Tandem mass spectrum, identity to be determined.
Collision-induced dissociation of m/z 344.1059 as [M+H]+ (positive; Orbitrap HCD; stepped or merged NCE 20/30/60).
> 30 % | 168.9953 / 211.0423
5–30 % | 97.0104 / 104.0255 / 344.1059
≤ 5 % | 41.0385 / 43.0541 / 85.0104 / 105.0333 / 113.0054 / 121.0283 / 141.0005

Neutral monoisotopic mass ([M+H]+): 344.1059 - 1.0073 = 343.0986 Da
Q: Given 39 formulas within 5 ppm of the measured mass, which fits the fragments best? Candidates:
C12H18ClN7OS +1.2 ppm, 100%
C17H17N3O3S -1.3 ppm, 100%
C9H19ClFN7O2S -2.1 ppm, 97%
C10H17N9OS2 -3.3 ppm, 97%
C14H18FN3O4S -4.6 ppm, 100%
Fragment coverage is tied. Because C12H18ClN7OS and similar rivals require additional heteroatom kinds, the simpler C17H17N3O3S is chosen (-1.3 ppm; RDBE 11).
Key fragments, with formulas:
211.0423 C10H11O3S+, loss of C7H7N3
168.9953 C7H5O3S+, loss of C10H13N3
113.0054 C5H5OS+, loss of C12H13N3O2
104.0255 C7H4O+, loss of C10H14N3O2S
97.0104 C5H5S+, loss of C12H13N3O3
Fragmentation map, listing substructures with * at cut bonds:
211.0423 *C(=O)c1ccccc1S(=O)(=O)CCC
168.9953 *C(=O)c1ccccc1S(*)(=O)=O
104.0255 *C(=O)c1ccccc1*
Structure: CCCS(=O)(=O)c1ccccc1C(=O)Nc1nc2ccccc2[nH]1 (C17H17N3O3S).
